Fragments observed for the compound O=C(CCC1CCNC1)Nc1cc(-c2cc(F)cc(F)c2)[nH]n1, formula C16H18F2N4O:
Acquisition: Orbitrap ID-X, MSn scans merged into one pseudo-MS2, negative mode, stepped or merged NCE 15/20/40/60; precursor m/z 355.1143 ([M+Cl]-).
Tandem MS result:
[194.0537,1.00]
[319.1375,0.66]
[139.0366,0.03]
[119.0304,0.02]
